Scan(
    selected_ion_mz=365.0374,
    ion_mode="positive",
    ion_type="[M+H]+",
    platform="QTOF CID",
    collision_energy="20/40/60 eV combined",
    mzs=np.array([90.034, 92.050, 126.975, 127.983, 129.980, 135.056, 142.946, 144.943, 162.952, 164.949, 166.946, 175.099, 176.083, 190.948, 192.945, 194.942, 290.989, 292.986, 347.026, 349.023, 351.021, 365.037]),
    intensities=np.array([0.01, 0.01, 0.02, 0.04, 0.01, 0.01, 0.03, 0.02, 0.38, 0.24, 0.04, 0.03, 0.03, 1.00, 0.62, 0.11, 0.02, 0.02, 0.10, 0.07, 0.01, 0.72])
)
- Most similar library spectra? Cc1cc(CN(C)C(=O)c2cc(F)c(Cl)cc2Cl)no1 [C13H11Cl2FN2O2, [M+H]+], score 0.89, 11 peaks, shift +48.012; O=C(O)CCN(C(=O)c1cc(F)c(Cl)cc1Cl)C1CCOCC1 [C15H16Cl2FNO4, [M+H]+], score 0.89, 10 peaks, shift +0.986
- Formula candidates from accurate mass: C16H11Cl2FN4O (+2.0 ppm), C14H16Cl2FN2O2P (-2.5 ppm), C14H12F4N2OS2 (-7.1 ppm), C11H18Cl2O9 (-7.3 ppm); 174 CHNOPSFCl formulas within 10 ppm
- What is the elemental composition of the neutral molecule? C16H11Cl2FN4O
- Precursor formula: C16H12Cl2FN4O+
- Fragment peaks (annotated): 347.026 C16H10Cl2FN4+; 190.948 C7H2Cl2FO+; 162.952 C6H2Cl2F+; 127.983 C6H2ClF+
- Losses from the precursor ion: H2O (water) to 347.026
- Enter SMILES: Cc1nc(NC(=O)c2cc(F)c(Cl)cc2Cl)n(-c2ccccc2)n1
